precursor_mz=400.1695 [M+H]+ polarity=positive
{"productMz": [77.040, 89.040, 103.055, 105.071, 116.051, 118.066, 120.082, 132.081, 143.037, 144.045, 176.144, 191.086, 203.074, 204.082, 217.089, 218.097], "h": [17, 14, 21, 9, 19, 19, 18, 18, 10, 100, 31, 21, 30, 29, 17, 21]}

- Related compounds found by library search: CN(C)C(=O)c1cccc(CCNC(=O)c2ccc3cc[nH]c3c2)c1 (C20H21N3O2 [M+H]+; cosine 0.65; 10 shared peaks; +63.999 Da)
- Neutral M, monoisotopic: 399.1617
- Formula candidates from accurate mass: C21H25N3O3S (+1.4 ppm), C18H32ClF2NS2 (-2.6 ppm), C16H23F2N7OS (-7.7 ppm), C12H26ClF4N5O3 (-9.5 ppm); 107 CHNOPSFCl formulas within 10 ppm
- Which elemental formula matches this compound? C21H25N3O3S
- Top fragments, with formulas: 144.045 C9H6NO+, 143.037 C9H5NO+, 132.081 C9H10N+, 120.082 C8H10N+, 118.066 C8H8N+, 116.051 C8H6N+, 103.055 C8H7+, 77.040 C6H5+
- Can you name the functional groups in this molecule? amide; sulfonamide; benzene ring; indole
- Substance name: N-{1-[4-(diethylsulfamoyl)phenyl]ethyl}-1H-indole-2-carboxamide
- Tentative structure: CCN(CC)S(=O)(=O)c1ccc(C(C)NC(=O)c2cc3ccccc3[nH]2)cc1
- MS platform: Bruker timsTOF Pro 2
- Energy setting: 60 eV
- Collision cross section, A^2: 201.7
